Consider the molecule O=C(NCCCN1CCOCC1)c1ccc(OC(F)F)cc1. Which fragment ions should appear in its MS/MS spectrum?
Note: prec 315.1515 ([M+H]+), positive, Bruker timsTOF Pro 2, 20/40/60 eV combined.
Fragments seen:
S (>30%): m/z 171.0258 [C8H5F2O2+]; 315.1522 [C15H21F2N2O3+]; 228.0837 [C11H12F2NO2+]; 121.0287 [C7H5O2+]
W (<5%): m/z 93.0339 [C6H5O+]
Collision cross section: 173.1
